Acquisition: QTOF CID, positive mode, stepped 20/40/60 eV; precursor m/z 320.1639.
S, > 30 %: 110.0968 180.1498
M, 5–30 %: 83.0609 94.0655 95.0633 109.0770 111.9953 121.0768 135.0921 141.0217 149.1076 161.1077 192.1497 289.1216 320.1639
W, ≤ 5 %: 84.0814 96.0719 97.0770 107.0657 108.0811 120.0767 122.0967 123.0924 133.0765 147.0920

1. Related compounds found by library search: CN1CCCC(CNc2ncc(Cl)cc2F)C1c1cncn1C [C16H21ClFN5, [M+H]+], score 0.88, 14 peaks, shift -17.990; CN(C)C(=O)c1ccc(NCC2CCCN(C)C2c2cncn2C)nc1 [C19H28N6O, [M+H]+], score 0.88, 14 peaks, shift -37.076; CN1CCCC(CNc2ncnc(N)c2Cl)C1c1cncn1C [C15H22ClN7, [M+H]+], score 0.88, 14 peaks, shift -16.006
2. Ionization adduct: [M+H]+
3. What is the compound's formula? C16H22ClN5
4. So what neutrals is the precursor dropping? CH5N (methylamine) to 289.1216
5. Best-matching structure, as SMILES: c1cc(NCC2CCCN(C)C2c2cncn2C)ncc1Cl
